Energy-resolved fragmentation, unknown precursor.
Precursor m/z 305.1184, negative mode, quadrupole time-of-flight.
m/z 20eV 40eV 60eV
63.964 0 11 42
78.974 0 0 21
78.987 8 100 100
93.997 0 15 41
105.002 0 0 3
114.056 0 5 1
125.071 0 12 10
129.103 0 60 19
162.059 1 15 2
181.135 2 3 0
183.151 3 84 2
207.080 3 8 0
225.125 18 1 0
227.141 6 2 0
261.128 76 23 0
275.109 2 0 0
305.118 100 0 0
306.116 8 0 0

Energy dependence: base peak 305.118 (C12H21N2O5S-) at low CE -> 78.987 (CH3O2S-) at high CE.
Q: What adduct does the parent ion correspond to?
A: [M-H]-
Q: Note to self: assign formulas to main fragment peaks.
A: 261.128 C11H21N2O3S-, 225.125 C11H17N2O3-, 183.151 C10H19N2O-, 162.059 C6H12NO2S-, 129.103 C6H13N2O-, 125.071 C6H9N2O-, 93.997 CH4NO2S-, 78.987 CH3O2S-
Q: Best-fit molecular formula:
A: C12H22N2O5S
Q: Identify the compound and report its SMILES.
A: CCC(C)C(NS(C)(=O)=O)C(=O)N1CCC(C(=O)O)C1
